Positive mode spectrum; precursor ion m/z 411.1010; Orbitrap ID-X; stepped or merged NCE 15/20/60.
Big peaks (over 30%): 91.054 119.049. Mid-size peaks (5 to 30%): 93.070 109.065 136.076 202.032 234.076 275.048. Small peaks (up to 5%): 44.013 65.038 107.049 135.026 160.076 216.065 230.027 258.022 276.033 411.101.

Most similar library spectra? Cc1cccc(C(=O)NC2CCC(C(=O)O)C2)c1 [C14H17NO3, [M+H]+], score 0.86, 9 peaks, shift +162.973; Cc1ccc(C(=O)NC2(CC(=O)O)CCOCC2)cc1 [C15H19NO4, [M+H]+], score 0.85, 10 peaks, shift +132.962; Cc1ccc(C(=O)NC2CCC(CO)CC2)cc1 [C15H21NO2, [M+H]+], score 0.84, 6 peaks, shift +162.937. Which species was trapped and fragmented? [M+H]+. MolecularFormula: C21H18N2O5S. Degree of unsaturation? 14. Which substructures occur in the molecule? carboxylic acid, amide, methoxy, aniline nitrogen, benzene ring, furan. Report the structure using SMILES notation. COc1ccc(-c2ccc(C(=O)O)o2)c(NC(=S)NC(=O)c2ccccc2C)c1.
